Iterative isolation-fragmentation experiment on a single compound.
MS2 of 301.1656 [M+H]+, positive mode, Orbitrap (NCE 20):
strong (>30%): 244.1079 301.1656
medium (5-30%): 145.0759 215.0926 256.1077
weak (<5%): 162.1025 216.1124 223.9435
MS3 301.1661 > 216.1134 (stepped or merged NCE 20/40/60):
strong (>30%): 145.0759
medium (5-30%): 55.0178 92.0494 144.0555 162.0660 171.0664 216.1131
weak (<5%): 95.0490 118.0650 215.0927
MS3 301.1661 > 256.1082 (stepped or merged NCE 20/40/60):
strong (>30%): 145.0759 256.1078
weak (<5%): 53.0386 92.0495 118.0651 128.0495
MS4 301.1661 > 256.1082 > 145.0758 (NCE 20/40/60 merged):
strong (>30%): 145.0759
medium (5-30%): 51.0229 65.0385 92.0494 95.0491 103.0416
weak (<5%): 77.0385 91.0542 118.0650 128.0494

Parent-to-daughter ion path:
C16H21N4O2+ -(C4H7NO)-> C12H14N3O+
C16H21N4O2+ -(C2H7N)-> C14H14N3O2+ -(C5H5NO2)-> C9H9N2+
formula: C16H20N4O2
smiles: CCN1CC(C(=O)NCc2nc3ccccc3n2C)CC1=O
